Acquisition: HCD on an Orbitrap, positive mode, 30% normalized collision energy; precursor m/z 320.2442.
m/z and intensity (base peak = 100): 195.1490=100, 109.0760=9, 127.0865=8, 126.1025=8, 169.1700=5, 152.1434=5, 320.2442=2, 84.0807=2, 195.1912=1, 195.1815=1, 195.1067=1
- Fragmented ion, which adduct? [M+H]+
- From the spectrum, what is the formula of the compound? C17H29N5O
- Any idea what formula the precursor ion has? C17H30N5O+
- Fragment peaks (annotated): 195.1490 C11H19N2O+, 127.0865 C6H11N2O+, 109.0760 C6H9N2+
- Which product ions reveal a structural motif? 84.0807 = tetrahydropyridinium (piperidine type)
- Structural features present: tertiary amine, urea, piperidine, pyrazole
- Candidate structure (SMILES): CCc1cc(CNC(=O)NC2CCN(C3CCCC3)CC2)[nH]n1
